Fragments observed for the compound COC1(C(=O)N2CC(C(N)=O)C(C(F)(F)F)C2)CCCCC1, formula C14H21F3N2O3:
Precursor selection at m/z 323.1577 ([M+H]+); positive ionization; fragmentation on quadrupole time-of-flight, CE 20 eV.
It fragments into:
**HIGH (above 30% of base peak)** 109.0650 [C7H9O+] / 113.0965 [C7H13O+] / 183.0744 [C6H10F3N2O+] / 291.1318 [C13H18F3N2O2+]
**MID (5-30%)** 81.0703 [C6H9+]
**LOW (below 5%)** 209.0534 [C7H8F3N2O2+] / 323.1581 [C14H22F3N2O3+]
